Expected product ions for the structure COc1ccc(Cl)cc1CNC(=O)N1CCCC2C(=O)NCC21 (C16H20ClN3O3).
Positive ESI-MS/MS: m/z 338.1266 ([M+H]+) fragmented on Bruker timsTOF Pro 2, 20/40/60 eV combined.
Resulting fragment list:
<mzs>155.0265 125.0158 141.1028 124.0762 167.0822 96.0813 139.0873 338.1271 89.0393 127.0315 91.0547 98.9997 172.0528 321.1011 96.0449</mzs>
<intensities>999 518 474 194 172 112 110 97 74 62 45 42 27 23 20</intensities>
<assignment>"C8H8ClO+" "C7H6Cl+" "C7H13N2O+" "C7H10NO+" "C8H11N2O2+" "C6H10N+" "C7H11N2O+" "C16H21ClN3O3+" "C7H5+" "C7H8Cl+" "C7H7+" "C5H4Cl+" "C8H11ClNO+" "C16H18ClN2O3+" "C5H6NO+"</assignment>
